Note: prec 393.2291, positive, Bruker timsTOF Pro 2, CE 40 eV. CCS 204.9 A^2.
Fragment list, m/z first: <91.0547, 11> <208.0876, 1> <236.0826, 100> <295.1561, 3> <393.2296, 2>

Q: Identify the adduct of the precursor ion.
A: [M+H]+
Q: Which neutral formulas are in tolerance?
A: C23H28N4O2 (+1.5 ppm), C12H30F2N6O6 (+6.0 ppm), C14H31F3N4O5 (-7.2 ppm), C19H24N10 (+8.4 ppm); 55 CHNOPSFCl formulas within 10 ppm
Q: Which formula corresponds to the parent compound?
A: C23H28N4O2
Q: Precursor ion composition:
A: C23H29N4O2+
Q: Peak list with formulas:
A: 236.0826 C14H10N3O+, 91.0547 C7H7+
Q: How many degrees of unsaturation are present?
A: 12
Q: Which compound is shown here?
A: 1-benzyl-N-[(oxan-2-yl)methyl]-N-propyl-1H-pyrazolo[3,4-b]pyridine-5-carboxamide
Q: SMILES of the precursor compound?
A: CCCN(CC1CCCCO1)C(=O)c1cnc2c(cnn2Cc2ccccc2)c1
